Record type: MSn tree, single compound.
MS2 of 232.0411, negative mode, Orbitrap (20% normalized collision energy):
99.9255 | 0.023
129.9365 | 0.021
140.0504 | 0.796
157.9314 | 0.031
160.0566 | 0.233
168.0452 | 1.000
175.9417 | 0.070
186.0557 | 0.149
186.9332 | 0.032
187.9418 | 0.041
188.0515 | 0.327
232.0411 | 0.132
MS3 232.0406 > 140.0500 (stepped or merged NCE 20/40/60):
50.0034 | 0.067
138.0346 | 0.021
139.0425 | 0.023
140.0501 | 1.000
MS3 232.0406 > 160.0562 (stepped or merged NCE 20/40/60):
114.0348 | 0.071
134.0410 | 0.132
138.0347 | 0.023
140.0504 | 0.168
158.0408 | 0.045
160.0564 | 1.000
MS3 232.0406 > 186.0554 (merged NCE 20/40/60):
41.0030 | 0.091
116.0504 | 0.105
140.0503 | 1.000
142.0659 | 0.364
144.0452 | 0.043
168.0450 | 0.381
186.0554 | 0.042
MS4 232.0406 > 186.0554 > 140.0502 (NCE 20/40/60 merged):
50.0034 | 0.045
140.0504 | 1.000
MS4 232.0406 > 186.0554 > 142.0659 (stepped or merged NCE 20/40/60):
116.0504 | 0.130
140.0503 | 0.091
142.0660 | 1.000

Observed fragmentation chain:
C12H7FNO3- -(C2HFO3)-> C10H6N-
C12H7FNO3- -(C2O3)-> C10H7FN-
Which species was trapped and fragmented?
[M-H]-
Formula:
C12H8FNO3
Assigned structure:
O=C(O)c1ccc(=O)n(-c2ccccc2F)c1
